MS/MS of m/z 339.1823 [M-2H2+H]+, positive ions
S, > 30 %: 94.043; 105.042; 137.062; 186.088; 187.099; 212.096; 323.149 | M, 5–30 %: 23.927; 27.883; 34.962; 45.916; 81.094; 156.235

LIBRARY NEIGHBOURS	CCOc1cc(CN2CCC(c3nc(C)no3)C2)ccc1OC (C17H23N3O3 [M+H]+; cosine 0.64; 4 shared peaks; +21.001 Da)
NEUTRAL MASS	342.2056
FORMULA	C19H26N4O2
PRECURSOR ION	C19H23N4O2+
FRAGMENTS	187.099 C10H11N4+, 137.062 C8H9O2+, 94.043 C6H6O+
SMILES	COc1cc(CN2CCC(Nc3cc(C)nc(C)n3)C2)cc(OC)c1
INSTRUMENT	Bruker timsTOF Pro 2
COLLISION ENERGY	60 eV
CCS	189.9
